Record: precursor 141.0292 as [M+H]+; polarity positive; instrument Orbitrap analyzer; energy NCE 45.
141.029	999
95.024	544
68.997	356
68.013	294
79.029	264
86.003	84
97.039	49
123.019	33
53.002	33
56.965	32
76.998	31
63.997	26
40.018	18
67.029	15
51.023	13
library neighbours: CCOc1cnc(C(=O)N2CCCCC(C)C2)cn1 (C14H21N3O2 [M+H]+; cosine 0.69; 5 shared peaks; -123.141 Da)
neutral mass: 140.0222
formula: C5H4N2O3
fragments: 123.019 C5H3N2O2+; 97.039 C4H5N2O+; 95.024 C4H3N2O+; 79.029 C4H3N2+
neutral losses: H2O (water) to 123.019, CO2 (carbon dioxide) to 97.039, CH2O2 (formic acid (or H2O + CO)) to 95.024
smiles: O=C(O)c1c[nH]ncc1=O
